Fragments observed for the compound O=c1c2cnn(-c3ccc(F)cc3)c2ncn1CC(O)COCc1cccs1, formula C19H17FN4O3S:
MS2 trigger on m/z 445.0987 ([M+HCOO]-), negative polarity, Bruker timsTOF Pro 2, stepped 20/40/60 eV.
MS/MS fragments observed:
159.0364; I=6
229.0528; I=100 "C11H6FN4O-"
243.0684; I=25 "C12H8FN4O-"
302.0829; I=3
399.0922; I=62 "C19H16FN4O3S-"
401.1072; I=3 "C19H18FN4O3S-"
